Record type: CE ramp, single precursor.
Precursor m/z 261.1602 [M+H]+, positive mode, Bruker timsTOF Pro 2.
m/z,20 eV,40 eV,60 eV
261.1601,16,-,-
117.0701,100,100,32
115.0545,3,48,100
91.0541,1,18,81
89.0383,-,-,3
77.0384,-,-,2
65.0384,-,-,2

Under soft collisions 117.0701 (C9H9+) leads; under hard collisions 115.0545 (C9H7+) leads.
1. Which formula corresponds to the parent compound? C15H20N2O2
2. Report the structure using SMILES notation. NC(=O)C1(O)CCCN(CC=Cc2ccccc2)C1
